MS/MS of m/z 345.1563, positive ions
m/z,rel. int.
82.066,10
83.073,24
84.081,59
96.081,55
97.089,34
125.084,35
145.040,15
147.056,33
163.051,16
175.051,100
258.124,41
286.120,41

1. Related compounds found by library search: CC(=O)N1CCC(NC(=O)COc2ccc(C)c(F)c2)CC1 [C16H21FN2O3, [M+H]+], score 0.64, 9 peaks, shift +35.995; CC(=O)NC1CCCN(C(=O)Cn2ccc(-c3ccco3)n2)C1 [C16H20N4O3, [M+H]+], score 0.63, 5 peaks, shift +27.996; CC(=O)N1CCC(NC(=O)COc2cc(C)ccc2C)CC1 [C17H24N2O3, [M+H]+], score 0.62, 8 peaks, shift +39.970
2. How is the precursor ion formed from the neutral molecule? [M+H]+
3. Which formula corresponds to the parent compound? C17H20N4O4
4. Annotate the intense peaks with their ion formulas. 175.051 C9H7N2O2+, 96.081 C6H10N+, 84.081 C5H10N+
5. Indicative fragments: 84.081 = tetrahydropyridinium (piperidine type)
6. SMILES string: CC(=O)NC1CCCN(C(=O)COc2ccc(-c3nnco3)cc2)C1
7. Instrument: Bruker timsTOF Pro 2
8. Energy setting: 40 eV
9. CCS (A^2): 172.6
